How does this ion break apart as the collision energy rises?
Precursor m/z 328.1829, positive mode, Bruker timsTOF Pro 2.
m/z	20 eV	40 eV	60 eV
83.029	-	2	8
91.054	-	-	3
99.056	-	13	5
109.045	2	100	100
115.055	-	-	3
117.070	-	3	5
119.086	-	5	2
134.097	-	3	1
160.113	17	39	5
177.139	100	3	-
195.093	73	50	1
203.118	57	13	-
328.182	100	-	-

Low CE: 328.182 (C19H23FN3O+) most intense. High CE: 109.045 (C7H6F+) most intense.
ADDUCT	[M+H]+
FRAGMENTS	203.118 C12H15N2O+, 195.093 C10H12FN2O+, 177.139 C11H17N2+, 109.045 C7H6F+, 99.056 C4H7N2O+
FORMULA	C19H22FN3O
SMILES	O=C(NCCN1CCc2ccccc2C1)NCc1ccccc1F
NAME	3-[(2-fluorophenyl)methyl]-1-[2-(1,2,3,4-tetrahydroisoquinolin-2-yl)ethyl]urea
